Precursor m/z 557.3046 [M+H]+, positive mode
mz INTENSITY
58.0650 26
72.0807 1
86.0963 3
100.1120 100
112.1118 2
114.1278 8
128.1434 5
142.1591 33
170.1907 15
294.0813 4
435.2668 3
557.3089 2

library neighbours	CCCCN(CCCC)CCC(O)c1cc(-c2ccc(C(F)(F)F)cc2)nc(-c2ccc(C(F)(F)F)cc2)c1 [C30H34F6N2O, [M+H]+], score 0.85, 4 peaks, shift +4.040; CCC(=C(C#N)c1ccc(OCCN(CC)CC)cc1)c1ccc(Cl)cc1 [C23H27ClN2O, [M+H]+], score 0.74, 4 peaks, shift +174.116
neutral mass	556.2971
formula	C31H44N2O5S
rdbe	11
groups	ketone, tertiary amine, aniline nitrogen, sulfonamide, benzene ring, furan
smiles	O=S(C)(=O)Nc1ccc2oc(CCCC)c(C(=O)c3ccc(OCCCN(CCCC)CCCC)cc3)c2c1
name	Dronedarone
instrument	Orbitrap ID-X
collision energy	45% (normalized)
